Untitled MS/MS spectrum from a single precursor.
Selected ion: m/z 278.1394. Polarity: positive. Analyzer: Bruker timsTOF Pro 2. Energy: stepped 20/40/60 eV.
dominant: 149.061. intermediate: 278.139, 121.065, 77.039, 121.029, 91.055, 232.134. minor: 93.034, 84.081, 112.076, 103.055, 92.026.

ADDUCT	[M+H]+
PRECURSOR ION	C15H20NO4+
DIAGNOSTIC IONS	77.039 = phenyl
FORMULA	C15H19NO4
GROUPS	carboxylic acid; amide; benzene ring; pyrrolidine
SMILES	C(=O)(c1cccc(OCC)c1)N1CCC(C)(C(=O)O)C1
